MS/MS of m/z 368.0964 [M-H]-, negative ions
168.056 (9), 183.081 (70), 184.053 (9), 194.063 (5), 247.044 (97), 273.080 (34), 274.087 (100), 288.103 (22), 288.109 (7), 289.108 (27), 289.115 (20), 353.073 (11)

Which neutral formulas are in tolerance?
C20H19NO4S (+0.5 ppm), C12H24ClN5O2S2 (-6.3 ppm), C23H15NO4 (+9.7 ppm), C13H11F4N9 (-10.0 ppm); 111 CHNOPSFCl formulas within 10 ppm
Identify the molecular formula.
C20H19NO4S
What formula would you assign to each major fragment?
353.073 C19H15NO4S-, 247.044 C13H11O3S-, 183.081 C13H11O-
Loss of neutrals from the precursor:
CH3 (a methyl radical) to 353.073
Structural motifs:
methoxy, aniline nitrogen, sulfonamide, benzene ring
2D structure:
COc1ccc(-c2ccc(S(=O)(=O)Nc3ccccc3OC)cc2)cc1
MS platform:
Bruker timsTOF Pro 2
Collision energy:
40 eV
CCS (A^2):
194.4
